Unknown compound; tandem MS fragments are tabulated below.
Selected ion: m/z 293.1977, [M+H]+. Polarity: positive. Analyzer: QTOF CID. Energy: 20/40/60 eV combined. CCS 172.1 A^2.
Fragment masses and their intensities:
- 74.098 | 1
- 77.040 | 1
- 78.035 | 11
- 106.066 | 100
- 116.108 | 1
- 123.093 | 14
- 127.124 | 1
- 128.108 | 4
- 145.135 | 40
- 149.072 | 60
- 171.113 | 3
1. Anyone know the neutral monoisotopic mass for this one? 292.1899
2. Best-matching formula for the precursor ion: C15H25N4O2+
3. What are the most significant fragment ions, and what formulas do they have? 149.072 C8H9N2O+, 145.135 C7H17N2O+, 123.093 C7H11N2+, 106.066 C7H8N+, 78.035 C5H4N+
4. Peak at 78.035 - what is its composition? C5H4N+
5. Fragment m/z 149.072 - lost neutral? C7H16N2O
6. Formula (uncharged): C15H24N4O2
7. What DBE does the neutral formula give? 6
8. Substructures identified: amide; urea; pyridine
9. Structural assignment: O=C(CCNC(=O)NC(C)c1ccccn1)NC(C)CC
10. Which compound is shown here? N-(butan-2-yl)-3-({[1-(pyridin-2-yl)ethyl]carbamoyl}amino)propanamide
